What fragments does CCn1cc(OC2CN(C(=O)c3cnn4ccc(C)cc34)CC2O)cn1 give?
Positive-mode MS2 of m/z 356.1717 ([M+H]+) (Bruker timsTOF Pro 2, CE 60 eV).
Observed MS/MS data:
mid-size peaks (5-30%): [77.039, 104.050, 131.061]
big peaks (above 30% of base peak): [159.056]
CCS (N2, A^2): 190.2
